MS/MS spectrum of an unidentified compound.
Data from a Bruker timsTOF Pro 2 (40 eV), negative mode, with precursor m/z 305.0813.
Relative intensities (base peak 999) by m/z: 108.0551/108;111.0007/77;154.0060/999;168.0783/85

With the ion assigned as [M-H]-, the free molecule has mass 305.0813 + 1.0073 = 306.0886.
Elemental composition C14H15ClN4O2 (+0.7 ppm, RDBE 9), picked from 66 formulas within 10 ppm.
Candidate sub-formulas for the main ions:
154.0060 C7H5ClNO-, loss of C7H9N3O
111.0007 C6H4Cl-, loss of C8H10N4O2
108.0551 C5H6N3-, loss of C9H8ClNO2
Possible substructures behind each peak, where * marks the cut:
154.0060 *NC(=O)c1cccc(Cl)c1
111.0007 *c1cccc(Cl)c1
All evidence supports C14H15ClN4O2 with the connectivity c1(C(=O)NCc2nnc(C3CCOC3)[nH]2)cccc(Cl)c1.
